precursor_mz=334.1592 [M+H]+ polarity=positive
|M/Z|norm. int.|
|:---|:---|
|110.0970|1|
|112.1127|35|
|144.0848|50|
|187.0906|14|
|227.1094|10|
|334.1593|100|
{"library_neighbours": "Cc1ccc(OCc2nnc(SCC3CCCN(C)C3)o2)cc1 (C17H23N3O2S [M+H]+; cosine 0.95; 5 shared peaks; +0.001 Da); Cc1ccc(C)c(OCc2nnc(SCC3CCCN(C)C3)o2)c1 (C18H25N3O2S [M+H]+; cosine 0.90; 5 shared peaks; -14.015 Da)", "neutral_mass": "333.1511", "candidate_formulas": "C17H23N3O2S (+2.5 ppm), C12H21F2N7S (-8.4 ppm), C22H23NS (-9.6 ppm), C15H22F3N3S (+9.8 ppm); 48 CHNOPSFCl formulas within 10 ppm", "formula": "C17H23N3O2S", "smiles": "Cc1cccc(OCc2nnc(SCC3CCCN(C)C3)o2)c1", "name": "1-methyl-3-[({5-[(3-methylphenoxy)methyl]-1,3,4-oxadiazol-2-yl}sulfanyl)methyl]piperidine", "instrument": "Bruker timsTOF Pro 2", "collision_energy": "20 eV", "ccs": "171.0"}
